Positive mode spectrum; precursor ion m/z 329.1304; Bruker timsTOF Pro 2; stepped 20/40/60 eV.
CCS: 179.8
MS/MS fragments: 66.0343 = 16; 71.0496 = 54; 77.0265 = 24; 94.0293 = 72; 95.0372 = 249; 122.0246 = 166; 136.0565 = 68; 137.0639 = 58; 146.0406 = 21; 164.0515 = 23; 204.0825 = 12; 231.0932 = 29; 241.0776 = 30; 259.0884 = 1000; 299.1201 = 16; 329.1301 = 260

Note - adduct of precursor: [M+H]+. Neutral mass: 328.1223. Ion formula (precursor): C18H18FN2O3+. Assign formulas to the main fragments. 259.0884 C14H12FN2O2+, 137.0639 C8H8FN+, 136.0565 C8H7FN+, 71.0496 C4H7O+. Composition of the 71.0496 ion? C4H7O+. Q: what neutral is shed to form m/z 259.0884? C4H6O. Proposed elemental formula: C18H17FN2O3. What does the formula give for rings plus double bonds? 11. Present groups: amide, benzene ring, pyridine, aryl fluoride. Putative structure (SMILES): O=C(c1ccnc(OC2CCOC2)c1)N1CCc2c(F)cccc21.
